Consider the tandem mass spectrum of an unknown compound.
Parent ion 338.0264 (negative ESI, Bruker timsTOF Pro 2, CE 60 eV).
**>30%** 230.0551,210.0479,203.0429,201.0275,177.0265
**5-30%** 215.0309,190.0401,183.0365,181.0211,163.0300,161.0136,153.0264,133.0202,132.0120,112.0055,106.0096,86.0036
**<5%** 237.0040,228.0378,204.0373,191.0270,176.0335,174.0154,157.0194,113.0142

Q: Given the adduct [M-H]-, what is the neutral mass? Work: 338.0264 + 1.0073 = 339.0337 Da.
Mass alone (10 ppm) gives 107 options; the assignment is C13H8ClF2N5O2, error +0.6 ppm, RDBE 11.
Fragment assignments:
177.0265 C9H3F2N2-, loss of C4H4ClN3O2
153.0264 C7H3F2N2-, loss of C6H4ClN3O2
133.0202 C7H2FN2-, loss of C6H5ClFN3O2
113.0142 C7HN2-, loss of C6H6ClF2N3O2
Explained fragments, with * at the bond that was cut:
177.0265 *C=C(*)c1nc2cc(F)c(F)cc2[nH]1
153.0264 *c1nc2cc(F)c(F)cc2[nH]1
Output: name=2-{4-[2-chloro-2-(5,6-difluoro-1H-1,3-benzodiazol-2-yl)ethenyl]-1H-1,2,3-triazol-1-yl}acetic acid; formula=C13H8ClF2N5O2; smiles=O=C(O)Cn1cc(C=C(Cl)c2nc3cc(F)c(F)cc3[nH]2)nn1
